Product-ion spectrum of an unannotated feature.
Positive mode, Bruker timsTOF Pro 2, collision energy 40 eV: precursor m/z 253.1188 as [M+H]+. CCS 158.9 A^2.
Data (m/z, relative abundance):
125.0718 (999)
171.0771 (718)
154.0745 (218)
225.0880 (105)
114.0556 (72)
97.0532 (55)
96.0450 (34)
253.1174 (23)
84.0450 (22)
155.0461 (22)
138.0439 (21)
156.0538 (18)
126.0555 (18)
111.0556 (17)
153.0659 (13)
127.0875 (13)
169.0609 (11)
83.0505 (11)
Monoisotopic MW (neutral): 252.1110. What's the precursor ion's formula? C12H17N2O4+. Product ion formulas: 171.0771 C7H11N2O3+, 154.0745 C7H10N2O2+, 125.0718 C6H9N2O+. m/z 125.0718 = C6H9N2O+. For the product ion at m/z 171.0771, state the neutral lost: C5H6O. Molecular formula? C12H16N2O4. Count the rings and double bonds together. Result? 6. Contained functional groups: ester; pyrimidine. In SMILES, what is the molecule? Cn1c(COC(=O)C2CCC2)cc(=O)n(C)c1=O.
